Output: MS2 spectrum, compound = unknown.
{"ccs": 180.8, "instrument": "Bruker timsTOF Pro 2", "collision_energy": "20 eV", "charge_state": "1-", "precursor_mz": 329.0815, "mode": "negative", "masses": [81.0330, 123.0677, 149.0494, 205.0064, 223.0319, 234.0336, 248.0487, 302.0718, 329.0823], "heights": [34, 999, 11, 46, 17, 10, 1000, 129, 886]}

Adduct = [M-H]-
Neutral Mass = 330.0884
Precursor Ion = C16H14ClN4O2-
Fragments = 302.0718 C15H13ClN3O2-; 248.0487 C13H11ClNO2-; 205.0064 C11H6ClO2-; 123.0677 C5H7N4-; 81.0330 C5H5O-
Neutral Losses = CHN (hydrogen cyanide) to 302.0718
Formula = C16H15ClN4O2
Rdbe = 11
Groups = amide, benzene ring, furan, aryl chloride
Smiles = Cc1c(Cl)ccc2c(CC(=O)N3CCn4cnnc4C3)coc12
Name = 2-(6-chloro-7-methyl-1-benzofuran-3-yl)-1-{5H,6H,7H,8H-[1,2,4]triazolo[4,3-a]pyrazin-7-yl}ethan-1-one
